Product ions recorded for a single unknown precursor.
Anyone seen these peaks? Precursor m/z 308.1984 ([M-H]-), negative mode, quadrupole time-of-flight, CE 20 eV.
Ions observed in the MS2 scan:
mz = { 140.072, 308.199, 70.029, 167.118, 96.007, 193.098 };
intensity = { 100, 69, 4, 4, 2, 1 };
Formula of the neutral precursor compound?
C16H27N3O3
Compound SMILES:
CCC(CC)c1cc(CNC(=O)NC2CCCCC2O)on1
